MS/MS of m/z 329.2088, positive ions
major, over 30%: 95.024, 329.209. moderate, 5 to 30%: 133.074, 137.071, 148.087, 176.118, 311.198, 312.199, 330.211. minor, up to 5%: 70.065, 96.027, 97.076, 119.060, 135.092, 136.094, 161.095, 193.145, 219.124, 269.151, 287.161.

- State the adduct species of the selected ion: [M+H]+
- Anyone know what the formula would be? C17H24N6O
- Assigned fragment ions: 311.198 C17H23N6+, 269.151 C14H17N6+, 219.124 C11H15N4O+, 176.118 C10H14N3+, 148.087 C8H10N3+, 137.071 C7H9N2O+, 135.092 C8H11N2+, 95.024 C4H3N2O+
- Neutral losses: H2O (water) to 311.198
- Rings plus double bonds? 9
- Suggested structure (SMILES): CC(C)n1cc(C(=O)Nc2ccc(N3CCN(C)CC3)cn2)cn1
- Instrument: Bruker timsTOF Pro 2
- Energy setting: 20/40/60 eV combined
- Collision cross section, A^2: 188.4
